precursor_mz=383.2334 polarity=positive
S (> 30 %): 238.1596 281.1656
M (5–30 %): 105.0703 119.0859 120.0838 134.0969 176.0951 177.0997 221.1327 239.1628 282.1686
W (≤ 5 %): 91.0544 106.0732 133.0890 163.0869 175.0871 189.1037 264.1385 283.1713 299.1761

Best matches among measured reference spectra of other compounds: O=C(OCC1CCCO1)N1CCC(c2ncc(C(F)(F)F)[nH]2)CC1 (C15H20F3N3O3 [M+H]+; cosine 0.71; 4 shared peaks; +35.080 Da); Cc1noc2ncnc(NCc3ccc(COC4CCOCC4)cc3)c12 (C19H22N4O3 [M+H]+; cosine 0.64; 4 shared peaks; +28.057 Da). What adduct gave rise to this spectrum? [M+H]+. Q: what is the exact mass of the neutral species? 382.2256. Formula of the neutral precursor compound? C23H30N2O3. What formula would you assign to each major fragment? 281.1656 C18H21N2O+, 176.0951 C10H12N2O+, 119.0859 C9H11+. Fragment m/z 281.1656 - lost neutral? C5H10O2. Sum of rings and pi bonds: 10. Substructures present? urea, benzene ring. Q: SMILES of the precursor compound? CCc1ccc(CNC(=O)NCc2ccc(COC3CCOCC3)cc2)cc1. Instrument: Bruker timsTOF Pro 2. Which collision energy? 20 eV. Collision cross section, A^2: 205.4.
